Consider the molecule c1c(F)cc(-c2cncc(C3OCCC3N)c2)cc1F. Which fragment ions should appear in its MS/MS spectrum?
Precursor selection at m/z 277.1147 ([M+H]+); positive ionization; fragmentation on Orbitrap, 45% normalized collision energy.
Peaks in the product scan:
> 30 %	204.0623 [C12H8F2N+] 206.0780 [C12H10F2N+] 222.0729 [C12H10F2NO+] 230.0781 [C14H10F2N+] 232.0935 [C14H12F2N+] 242.0781 [C15H10F2N+]
5–30 %	192.0623 [C11H8F2N+] 247.1046 [C14H13F2N2+]
